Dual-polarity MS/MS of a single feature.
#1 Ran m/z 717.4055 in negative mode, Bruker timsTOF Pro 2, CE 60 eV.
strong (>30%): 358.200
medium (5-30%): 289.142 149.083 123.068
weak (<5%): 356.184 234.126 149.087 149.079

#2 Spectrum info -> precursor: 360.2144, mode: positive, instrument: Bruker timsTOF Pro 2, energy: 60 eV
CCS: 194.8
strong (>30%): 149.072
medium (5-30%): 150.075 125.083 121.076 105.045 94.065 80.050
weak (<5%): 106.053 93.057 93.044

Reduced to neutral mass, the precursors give 359.2064 from 717.4055 as [2M-H]-; 359.2071 from 360.2144 as [M+H]+.
formula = C17H25N7O2
fragments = from the [M+H]+ precursor, 149.072 C8H9N2O+, 125.083 C5H9N4+, 121.076 C7H9N2+, 105.045 C6H5N2+, 80.050 C5H6N+
smiles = N1(C(=O)c2c3c(nn2C)C(C)OC(C)C3)CCN(c2nc(C)n[nH]2)CC1
